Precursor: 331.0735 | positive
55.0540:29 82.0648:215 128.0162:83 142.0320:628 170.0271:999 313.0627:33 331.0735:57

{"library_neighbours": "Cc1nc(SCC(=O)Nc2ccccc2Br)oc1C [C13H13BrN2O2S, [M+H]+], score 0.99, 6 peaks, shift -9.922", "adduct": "[M+H]+", "formula": "C14H13F3N2O2S", "precursor_ion": "C14H14F3N2O2S+", "fragments": "313.0627 C14H12F3N2OS+; 170.0271 C7H8NO2S+; 142.0320 C6H8NOS+; 128.0162 C5H6NOS+", "neutral_losses": "H2O (water) to 313.0627", "smiles": "Cc1nc(SCC(=O)Nc2cccc(C(F)(F)F)c2)oc1C", "instrument": "Orbitrap ID-X", "collision_energy": "NCE 30"}
